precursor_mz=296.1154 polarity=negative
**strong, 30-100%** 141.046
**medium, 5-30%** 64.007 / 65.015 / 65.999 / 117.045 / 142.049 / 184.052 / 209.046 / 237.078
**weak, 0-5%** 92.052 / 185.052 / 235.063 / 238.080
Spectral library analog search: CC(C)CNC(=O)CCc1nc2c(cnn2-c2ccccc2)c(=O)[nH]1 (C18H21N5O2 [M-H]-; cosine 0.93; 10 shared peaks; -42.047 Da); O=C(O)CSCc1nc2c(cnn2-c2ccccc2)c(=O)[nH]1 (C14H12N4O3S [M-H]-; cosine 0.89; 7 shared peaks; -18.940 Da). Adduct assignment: [M-H]-. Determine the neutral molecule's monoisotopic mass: 297.1226. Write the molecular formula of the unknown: C15H15N5O2. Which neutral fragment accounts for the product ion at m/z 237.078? C2H5NO. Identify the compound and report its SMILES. c1nn(-c2ccccc2)c2nc(CCC(=O)NC)[nH]c(=O)c12. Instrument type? Bruker timsTOF Pro 2. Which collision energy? 60 eV. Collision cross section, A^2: 171.9.
